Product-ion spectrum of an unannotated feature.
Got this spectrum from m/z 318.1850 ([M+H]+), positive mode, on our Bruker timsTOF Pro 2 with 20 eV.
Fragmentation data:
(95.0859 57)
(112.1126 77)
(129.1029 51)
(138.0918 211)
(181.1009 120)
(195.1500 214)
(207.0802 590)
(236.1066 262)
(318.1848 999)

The [M+H]+ assignment implies a neutral mass of 318.1850 - 1.0073 = 317.1777 Da.
Accurate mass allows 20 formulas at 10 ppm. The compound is C14H27N3O3S (+1.3 ppm, 3 rings plus double bonds).
Assigned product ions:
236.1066 C8H18N3O3S+, loss of C6H10
207.0802 C7H15N2O3S+, loss of C7H13N
195.1500 C11H19N2O+, loss of C3H9NO2S
138.0918 C8H12NO+, loss of C6H16N2O2S
112.1126 C7H14N+, loss of C7H14N2O3S
Proposed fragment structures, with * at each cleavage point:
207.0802 *C(=O)NCCCN(CC)S(C)(=O)=O
195.1500 *CCCNC(=O)N1CC2C(C1)C2(C)C
138.0918 *C(=O)N1CC2C(C1)C2(C)C
112.1126 *N1CC2C(C1)C2(C)C
In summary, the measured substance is CCN(CCCNC(=O)N1CC2C(C1)C2(C)C)S(C)(=O)=O, of composition C14H27N3O3S.
